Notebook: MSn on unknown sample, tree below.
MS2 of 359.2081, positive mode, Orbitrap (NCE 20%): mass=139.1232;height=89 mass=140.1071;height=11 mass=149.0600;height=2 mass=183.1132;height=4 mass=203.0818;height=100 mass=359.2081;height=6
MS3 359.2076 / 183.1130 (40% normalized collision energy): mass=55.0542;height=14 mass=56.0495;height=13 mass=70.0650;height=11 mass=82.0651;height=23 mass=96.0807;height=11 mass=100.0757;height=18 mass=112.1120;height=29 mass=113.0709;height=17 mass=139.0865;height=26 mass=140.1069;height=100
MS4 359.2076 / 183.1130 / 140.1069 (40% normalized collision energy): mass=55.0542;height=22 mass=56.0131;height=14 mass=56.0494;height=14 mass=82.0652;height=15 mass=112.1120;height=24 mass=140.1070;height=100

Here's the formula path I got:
C19H27N4O3+, minus C10H12N2O gives C9H15N2O2+, minus CHNO gives C8H14NO+
What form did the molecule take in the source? [M+H]+
So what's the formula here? C19H26N4O3
Structure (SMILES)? CC(CNC(=O)c1ccc2c(c1)NC(=O)CCN2C)N1CCCCC1=O
State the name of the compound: 1-methyl-4-oxo-N-[2-(2-oxopiperidin-1-yl)propyl]-2,3,4,5-tetrahydro-1H-1,5-benzodiazepine-7-carboxamide
